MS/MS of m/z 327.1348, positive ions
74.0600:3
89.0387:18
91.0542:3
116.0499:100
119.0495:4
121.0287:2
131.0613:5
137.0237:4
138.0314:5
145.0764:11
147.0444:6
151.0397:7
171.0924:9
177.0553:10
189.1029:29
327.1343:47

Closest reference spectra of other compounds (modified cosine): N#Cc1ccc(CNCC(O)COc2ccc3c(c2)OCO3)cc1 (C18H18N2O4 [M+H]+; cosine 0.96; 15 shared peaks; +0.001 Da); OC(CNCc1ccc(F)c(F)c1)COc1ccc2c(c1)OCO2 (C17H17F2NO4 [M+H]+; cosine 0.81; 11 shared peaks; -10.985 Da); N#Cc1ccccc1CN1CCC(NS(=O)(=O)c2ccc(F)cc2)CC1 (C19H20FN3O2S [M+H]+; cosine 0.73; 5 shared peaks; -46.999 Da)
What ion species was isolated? [M+H]+
Exact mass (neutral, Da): 326.1267
Formula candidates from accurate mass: C14H25F2O2PS (-1.7 ppm), C18H18N2O4 (+2.7 ppm), C18H18F4O (-5.7 ppm), C19H19FN2S (+6.8 ppm), C18H19ClN4 (-7.1 ppm); 55 CHNOPSFCl formulas within 10 ppm
Identify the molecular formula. C18H18N2O4
Peak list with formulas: 189.1029 C11H13N2O+, 116.0499 C8H6N+, 89.0387 C7H5+
Key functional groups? alcohol, secondary amine, nitrile, benzene ring
Structure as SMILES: c1c(C#N)cccc1CNCC(O)COc1ccc2c(c1)OCO2
Instrument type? Bruker timsTOF Pro 2
CE: stepped 20/40/60 eV
Collision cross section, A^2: 179.0
